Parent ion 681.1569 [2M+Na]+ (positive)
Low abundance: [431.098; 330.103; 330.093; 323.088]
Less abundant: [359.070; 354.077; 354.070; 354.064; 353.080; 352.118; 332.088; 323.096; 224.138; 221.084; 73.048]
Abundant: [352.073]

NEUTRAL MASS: 329.0852
FORMULA: C15H20ClNO3S
GROUPS: amide, sulfone, benzene ring, aryl chloride
SMILES: CCS(=O)(=O)C1CN(C(=O)C(C)(C)c2cccc(Cl)c2)C1
INSTRUMENT: Bruker timsTOF Pro 2
COLLISION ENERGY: stepped 20/40/60 eV
